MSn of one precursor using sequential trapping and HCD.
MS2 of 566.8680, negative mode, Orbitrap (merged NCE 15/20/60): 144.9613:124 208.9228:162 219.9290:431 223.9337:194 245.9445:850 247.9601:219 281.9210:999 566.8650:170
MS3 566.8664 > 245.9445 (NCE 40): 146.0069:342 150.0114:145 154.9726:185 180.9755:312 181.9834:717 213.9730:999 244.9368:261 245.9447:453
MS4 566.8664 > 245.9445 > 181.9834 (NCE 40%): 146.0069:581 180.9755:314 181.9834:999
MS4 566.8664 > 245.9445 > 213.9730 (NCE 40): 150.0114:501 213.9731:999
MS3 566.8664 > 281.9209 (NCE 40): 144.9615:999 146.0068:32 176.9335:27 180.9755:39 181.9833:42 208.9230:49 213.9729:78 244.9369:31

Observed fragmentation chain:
C16H15Cl4N2O4S4- -(C8H10Cl3NO2S2)-> C8H5ClNO2S2- -(O2S)-> C8H5ClNS-
C16H15Cl4N2O4S4- -(C8H10Cl3NO2S2)-> C8H5ClNO2S2- -(S)-> C8H5ClNO2S-
C16H15Cl4N2O4S4- -(C8H9Cl2NO2S2)-> C8H6Cl2NO2S2-
1. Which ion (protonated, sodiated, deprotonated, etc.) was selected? [M-H]-
2. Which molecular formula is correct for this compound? C16H16Cl4N2O4S4
3. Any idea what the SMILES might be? O=S(=O)(NCCSSCCNS(=O)(=O)c1cc(Cl)ccc1Cl)c1cc(Cl)ccc1Cl
4. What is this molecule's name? KC7f2
